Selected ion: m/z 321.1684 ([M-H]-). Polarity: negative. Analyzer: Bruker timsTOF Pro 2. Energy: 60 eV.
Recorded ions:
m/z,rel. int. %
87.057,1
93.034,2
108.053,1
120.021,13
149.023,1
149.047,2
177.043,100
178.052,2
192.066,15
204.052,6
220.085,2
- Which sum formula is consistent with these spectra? C14H22N6O3
- Best-matching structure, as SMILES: C(C(=O)NC(C)C)N(C)Cc1nc2c(=O)n(C)c(=O)n(C)c2[nH]1
